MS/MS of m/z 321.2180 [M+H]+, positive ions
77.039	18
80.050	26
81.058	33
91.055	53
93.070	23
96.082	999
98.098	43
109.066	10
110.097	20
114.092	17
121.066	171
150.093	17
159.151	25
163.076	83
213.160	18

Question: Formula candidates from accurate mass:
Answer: C11H28N8OS (+0.1 ppm), C18H28N2O3 (+2.3 ppm), C12H29N6O2P (+5.5 ppm); 15 CHNOPSFCl formulas within 10 ppm
Question: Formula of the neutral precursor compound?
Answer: C18H28N2O3
Question: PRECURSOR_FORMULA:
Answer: C18H29N2O3+
Question: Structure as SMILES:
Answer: CN(C)CC1(O)CCCN(C(=O)CCOc2cccc(C)c2)C1
Question: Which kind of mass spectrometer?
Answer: Bruker timsTOF Pro 2
Question: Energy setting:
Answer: 40 eV
Question: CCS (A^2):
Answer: 172.2
